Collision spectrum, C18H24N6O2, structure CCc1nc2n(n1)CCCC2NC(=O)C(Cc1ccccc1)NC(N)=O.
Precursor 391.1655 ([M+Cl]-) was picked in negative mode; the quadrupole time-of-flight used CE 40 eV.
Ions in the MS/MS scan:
220.1213 : 60% "C10H14N5O-"; 295.1550 : 47% "C17H19N4O-"; 312.1812 : 100% "C17H22N5O-"
Ion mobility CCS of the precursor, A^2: 191.8
